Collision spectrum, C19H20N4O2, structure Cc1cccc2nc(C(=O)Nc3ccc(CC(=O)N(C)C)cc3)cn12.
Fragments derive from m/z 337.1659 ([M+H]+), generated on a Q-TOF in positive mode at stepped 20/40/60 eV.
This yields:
INTENSE: 131.061 [C8H7N2+], 159.057 [C9H7N2O+], 337.167 [C19H21N4O2+]
MODERATE: 104.051 [C7H6N+], 319.157 [C19H19N4O+]
FAINT: 103.030, 177.067, 274.098 [C17H12N3O+]
Ion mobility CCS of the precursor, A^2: 177.7
